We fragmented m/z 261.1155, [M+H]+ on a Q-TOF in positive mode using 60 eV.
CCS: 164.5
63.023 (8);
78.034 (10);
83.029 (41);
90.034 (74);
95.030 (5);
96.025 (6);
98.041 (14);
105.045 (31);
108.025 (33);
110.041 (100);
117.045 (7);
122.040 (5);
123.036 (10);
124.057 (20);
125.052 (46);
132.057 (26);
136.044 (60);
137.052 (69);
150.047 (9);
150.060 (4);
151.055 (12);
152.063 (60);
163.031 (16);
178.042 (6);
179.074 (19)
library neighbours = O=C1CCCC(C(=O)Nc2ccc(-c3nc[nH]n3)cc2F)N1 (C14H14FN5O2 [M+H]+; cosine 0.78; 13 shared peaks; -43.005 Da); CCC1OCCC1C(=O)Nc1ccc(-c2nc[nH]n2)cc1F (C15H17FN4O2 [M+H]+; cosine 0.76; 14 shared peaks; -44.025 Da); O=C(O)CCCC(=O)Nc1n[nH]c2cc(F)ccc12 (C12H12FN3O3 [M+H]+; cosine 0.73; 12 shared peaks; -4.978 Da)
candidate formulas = C13H13FN4O (+3.4 ppm), C12H18ClFN2O (-3.6 ppm), C16H12N4 (+7.8 ppm); 19 CHNOPSFCl formulas within 10 ppm
formula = C13H13FN4O
groups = amide, benzene ring, aryl fluoride
smiles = O=C(CC1CC1)Nc1ccc(-c2nc[nH]n2)cc1F
